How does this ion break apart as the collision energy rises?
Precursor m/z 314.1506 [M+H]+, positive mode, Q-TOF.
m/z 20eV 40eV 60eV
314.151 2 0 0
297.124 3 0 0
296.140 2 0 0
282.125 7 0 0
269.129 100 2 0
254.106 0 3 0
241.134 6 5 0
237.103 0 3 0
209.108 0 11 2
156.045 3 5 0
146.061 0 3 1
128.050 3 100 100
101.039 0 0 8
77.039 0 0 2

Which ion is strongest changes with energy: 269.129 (C16H17N2O2+) at the low end, 128.050 (C9H6N+) at the high end.
1. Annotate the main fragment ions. 269.129 C16H17N2O2+, 209.108 C14H13N2+, 128.050 C9H6N+
2. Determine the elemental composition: C17H19N3O3
3. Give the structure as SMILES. COCC1(C(N)=O)CCCN1C(=O)c1ccc2ccccc2n1
